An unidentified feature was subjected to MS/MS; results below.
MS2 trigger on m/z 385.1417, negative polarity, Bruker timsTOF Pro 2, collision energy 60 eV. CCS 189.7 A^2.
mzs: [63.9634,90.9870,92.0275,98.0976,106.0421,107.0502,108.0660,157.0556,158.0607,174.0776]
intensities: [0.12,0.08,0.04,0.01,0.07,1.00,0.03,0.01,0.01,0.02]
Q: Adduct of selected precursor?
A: [M+HCOO]-
Q: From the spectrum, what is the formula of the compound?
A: C16H24N2O4S
Q: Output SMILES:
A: Cc1cccc(OCCNC(=O)N2CCC(C)S(=O)(=O)CC2)c1
Q: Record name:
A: 7-methyl-N-[2-(3-methylphenoxy)ethyl]-1,1-dioxo-1lambda6,4-thiazepane-4-carboxamide
